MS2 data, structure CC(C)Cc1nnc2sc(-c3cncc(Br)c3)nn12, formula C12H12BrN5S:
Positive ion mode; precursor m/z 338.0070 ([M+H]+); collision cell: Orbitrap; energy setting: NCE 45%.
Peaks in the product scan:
57.070=13 <C4H9+>
84.081=62
100.009=3
137.954=3
141.048=4
155.944=5 <C5H3BrN+>
173.955=5
176.015=4
182.955=6
195.950=5
196.958=43
199.916=100
217.042=14 <C9H7N5S+>
294.952=9 <C9H6BrN5S+>
295.959=3 <C9H7BrN5S+>
338.007=68 <C12H13BrN5S+>
